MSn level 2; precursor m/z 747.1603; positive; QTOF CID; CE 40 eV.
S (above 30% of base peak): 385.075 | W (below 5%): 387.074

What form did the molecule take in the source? [2M+Na]+. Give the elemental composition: C18H19ClN2O2S.
